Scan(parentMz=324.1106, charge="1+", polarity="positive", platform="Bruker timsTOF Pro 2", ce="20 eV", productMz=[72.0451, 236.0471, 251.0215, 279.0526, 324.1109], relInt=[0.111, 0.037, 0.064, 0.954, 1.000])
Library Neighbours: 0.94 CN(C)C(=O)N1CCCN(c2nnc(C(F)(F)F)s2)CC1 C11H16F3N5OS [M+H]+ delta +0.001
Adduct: [M+K]+
Formula: C16H19N3O2
Smiles: c1ccc(-c2cc(CN3CC(=O)N(C)C(C)C3)no2)cc1
